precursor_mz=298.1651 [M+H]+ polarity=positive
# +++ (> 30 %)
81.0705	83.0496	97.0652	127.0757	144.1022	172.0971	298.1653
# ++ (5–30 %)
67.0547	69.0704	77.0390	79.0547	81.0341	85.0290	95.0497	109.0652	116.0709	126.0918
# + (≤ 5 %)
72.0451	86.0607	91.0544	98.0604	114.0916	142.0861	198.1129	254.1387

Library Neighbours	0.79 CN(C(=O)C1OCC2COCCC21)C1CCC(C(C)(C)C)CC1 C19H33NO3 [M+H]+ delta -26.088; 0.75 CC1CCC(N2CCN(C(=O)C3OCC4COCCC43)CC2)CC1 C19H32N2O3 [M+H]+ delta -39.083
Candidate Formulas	C11H19F4N5 (+0.6 ppm), C15H23NO5 (+0.7 ppm), C13H25F2NO2S (+1.4 ppm), C13H22F3NO3 (+8.9 ppm), C11H19N7O3 (+9.7 ppm); 19 CHNOPSFCl formulas within 10 ppm
Formula	C15H23NO5
Smiles	C(=O)(C1OCC2COCCC21)N1CCOCC12CCOC2
Instrument	Bruker timsTOF Pro 2
Collision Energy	40 eV
Ccs	165.5
